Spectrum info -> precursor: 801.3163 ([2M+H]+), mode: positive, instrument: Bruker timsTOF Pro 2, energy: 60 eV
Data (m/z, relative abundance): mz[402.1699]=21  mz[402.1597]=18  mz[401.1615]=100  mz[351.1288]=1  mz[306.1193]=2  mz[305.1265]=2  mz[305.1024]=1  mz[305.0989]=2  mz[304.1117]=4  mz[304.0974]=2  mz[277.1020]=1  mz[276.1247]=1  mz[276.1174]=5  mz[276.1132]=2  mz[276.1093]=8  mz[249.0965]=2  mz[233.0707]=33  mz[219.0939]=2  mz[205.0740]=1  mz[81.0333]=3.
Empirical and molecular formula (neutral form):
C23H20N4O3
Fragment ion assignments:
401.1615 C23H21N4O3+; 233.0707 C15H9N2O+
Molecular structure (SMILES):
CN(CC(=O)NCc1ccco1)C(=O)c1cc(-c2cccnc2)nc2ccccc12
